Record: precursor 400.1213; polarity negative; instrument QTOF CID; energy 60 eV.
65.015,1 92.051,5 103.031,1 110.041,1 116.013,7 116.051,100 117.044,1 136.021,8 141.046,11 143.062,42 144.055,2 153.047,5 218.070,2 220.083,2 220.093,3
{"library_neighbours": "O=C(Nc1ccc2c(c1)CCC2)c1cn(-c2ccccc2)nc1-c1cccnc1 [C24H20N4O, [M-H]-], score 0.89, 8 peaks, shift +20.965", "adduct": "[M-H]-", "neutral_mass": "401.1288", "formula": "C22H16FN5O2", "smiles": "NC(=O)c1cc(NC(=O)c2cn(-c3ccccc3)nc2-c2cccnc2)ccc1F"}
